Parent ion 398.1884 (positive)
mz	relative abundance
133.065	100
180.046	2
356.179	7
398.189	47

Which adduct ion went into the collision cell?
[M+H]+
Candidate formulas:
C22H24FN3O3 (+2.4 ppm), C18H23N9S (+3.6 ppm), C12H28N7O6P (-6.9 ppm), C18H27N3O7 (-9.5 ppm); 85 CHNOPSFCl formulas within 10 ppm
Neutral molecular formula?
C22H24FN3O3
Peak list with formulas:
356.179 C20H23FN3O2+
Notes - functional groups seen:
amide, benzene ring, piperazine, aryl fluoride
Canonical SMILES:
CCc1ccc(C(=O)N2CCN(C(=O)c3cc(NC(C)=O)ccc3F)CC2)cc1
Instrument:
Bruker timsTOF Pro 2
Which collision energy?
20 eV
Collision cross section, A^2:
187.8
